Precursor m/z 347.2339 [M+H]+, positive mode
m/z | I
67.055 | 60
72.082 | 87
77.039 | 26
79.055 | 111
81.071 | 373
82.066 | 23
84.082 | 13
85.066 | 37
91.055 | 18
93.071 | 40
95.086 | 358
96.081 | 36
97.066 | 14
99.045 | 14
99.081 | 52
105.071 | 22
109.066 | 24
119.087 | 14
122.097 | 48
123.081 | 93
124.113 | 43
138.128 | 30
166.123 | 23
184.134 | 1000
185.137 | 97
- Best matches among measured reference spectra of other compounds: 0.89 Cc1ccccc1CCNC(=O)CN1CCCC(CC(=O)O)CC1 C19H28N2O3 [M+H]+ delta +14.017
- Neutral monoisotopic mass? 346.2256
- What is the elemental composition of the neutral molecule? C20H30N2O3
- So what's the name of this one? 3-[1-(1-{[2-(2-methylphenyl)ethyl]carbamoyl}ethyl)piperidin-3-yl]propanoic acid
- Give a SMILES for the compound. Cc1ccccc1CCNC(=O)C(C)N1CCCC(CCC(=O)O)C1
- Which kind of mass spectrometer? Bruker timsTOF Pro 2
- Collision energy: 60 eV
- Collision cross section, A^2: 186.7
